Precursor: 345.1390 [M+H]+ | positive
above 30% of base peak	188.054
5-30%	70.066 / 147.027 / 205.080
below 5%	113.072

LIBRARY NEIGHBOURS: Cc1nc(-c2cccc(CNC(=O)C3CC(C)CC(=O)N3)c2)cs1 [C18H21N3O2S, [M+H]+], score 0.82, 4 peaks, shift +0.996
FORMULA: C17H20N4O2S
PRECURSOR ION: C17H21N4O2S+
DIAGNOSTIC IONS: 70.066 = pyrrolinium (proline/pyrrolidine immonium)
SMILES: Cc1nc(-c2cccc(CNC(=O)C3CCCN3C(N)=O)c2)cs1
NAME: (2S)-N2-{[3-(2-methyl-1,3-thiazol-4-yl)phenyl]methyl}pyrrolidine-1,2-dicarboxamide
INSTRUMENT: Bruker timsTOF Pro 2
COLLISION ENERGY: 40 eV
CCS: 176.6
